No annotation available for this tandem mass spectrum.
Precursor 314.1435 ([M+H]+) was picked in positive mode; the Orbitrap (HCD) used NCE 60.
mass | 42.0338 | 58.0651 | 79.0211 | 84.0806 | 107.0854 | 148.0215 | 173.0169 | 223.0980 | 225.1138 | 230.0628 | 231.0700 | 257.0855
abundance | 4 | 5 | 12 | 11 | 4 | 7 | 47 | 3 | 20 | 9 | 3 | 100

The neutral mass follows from [M+H]+ as 314.1435 - 1.0073 = 313.1362 Da.
Formula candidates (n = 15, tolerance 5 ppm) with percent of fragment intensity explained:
C10H18F3N5O3 +0.2 ppm, 81%
C16H19N5S +0.3 ppm, 91%
C17H25Cl2N -0.6 ppm, 61%
C12H24FNO5S +1.0 ppm, 70%
C15H21ClFN3O +1.6 ppm, 78%
Taking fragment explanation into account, C16H19N5S ranks highest (+0.3 ppm; RDBE 10).
Taking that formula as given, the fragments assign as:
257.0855 C13H13N4S+, loss of C3H7N
230.0628 C11H10N4S+, loss of C5H10N
225.1138 C13H13N4+, loss of C3H7NS
173.0169 C9H5N2S+, loss of C7H15N3
84.0806 C5H10N+, loss of C11H10N4S
58.0651 C3H8N+, loss of C13H12N4S
42.0338 C2H4N+, loss of C14H16N4S
Putative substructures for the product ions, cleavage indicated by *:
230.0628 *N(*)c1nc(C)c2c(n1)Sc1ccccc1N2
84.0806 *CCN(C)CC*
Confirmed: Cc1nc(N2CCN(C)CC2)nc2c1Nc1ccccc1S2 (C16H19N5S).
Classification: Organoheterocyclic compounds > Diazinanes > Piperazines
